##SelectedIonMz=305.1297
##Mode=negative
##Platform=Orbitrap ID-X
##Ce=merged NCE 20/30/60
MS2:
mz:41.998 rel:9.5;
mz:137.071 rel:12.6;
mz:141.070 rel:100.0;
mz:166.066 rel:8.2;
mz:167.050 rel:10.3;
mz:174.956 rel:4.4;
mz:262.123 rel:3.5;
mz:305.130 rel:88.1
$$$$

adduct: [M-H]-
formula: C19H18N2O2
smiles: O=C(Cc1cccc2ccccc12)Nc1onc2c1CCCC2
